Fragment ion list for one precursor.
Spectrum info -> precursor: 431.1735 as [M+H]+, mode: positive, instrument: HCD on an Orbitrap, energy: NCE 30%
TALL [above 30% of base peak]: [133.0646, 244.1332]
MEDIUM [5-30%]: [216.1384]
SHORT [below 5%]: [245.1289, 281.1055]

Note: [M+H]+ assumed; M = 431.1735 - 1.0073 = 430.1662 Da.
Note: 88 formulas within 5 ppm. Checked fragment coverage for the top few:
C18H24F2N4O6 -0.4 ppm, 100%
C23H27ClN2O4 +0.7 ppm, 100%
C22H27N2O5P +1.1 ppm, 100%
While C23H27ClN2O4 and C18H24F2N4O6 explain an equal share of the peaks, the assignment goes to C23H27ClN2O4 (+0.7 ppm, RDBE 11).
Explaining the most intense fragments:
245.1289 C14H17N2O2+, loss of C9H11ClO2
244.1332 C15H18NO2+, loss of C8H10ClNO2
216.1384 C14H18NO+, loss of C9H10ClNO3
133.0646 C9H9O+, loss of C14H19ClN2O3
Record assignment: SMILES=C1CCC(C(=O)Nc2cc(Cl)c(OC)cc2OC)CN1C(=O)c1cc(C)cc(C)c1; formula=C23H27ClN2O4
